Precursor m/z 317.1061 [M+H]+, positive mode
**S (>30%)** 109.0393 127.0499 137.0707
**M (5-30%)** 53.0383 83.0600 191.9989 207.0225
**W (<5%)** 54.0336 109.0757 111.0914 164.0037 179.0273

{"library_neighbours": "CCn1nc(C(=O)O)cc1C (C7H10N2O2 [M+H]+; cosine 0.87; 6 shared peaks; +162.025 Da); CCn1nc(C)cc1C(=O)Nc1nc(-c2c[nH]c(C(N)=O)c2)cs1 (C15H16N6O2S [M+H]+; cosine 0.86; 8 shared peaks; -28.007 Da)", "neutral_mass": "316.0994", "formula": "C15H16N4O2S", "name": "1-ethyl-N-(6-methoxy-1,3-benzothiazol-2-yl)-3-methyl-1H-pyrazole-5-carboxamide", "smiles": "CCn1nc(C)cc1C(=O)Nc1nc2ccc(OC)cc2s1", "instrument": "Orbitrap ID-X", "collision_energy": "NCE 60"}
